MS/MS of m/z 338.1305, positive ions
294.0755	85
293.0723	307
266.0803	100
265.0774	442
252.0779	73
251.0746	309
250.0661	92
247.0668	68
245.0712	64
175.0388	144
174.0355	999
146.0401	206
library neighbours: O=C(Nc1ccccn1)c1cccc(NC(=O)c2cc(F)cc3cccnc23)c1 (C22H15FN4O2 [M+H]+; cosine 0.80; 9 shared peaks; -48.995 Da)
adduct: [M+H]+
candidate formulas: C20H20NO2P (+0.2 ppm), C19H16FN3O2 (+1.7 ppm), C17H24NO2PS (-9.8 ppm); 61 CHNOPSFCl formulas within 10 ppm
formula: C19H16FN3O2
rdbe: 13
smiles: CN(C)C(=O)c1cccc(NC(=O)c2cnc3ccc(F)cc3c2)c1
instrument: Bruker timsTOF Pro 2
collision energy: 40 eV
ccs: 175.8
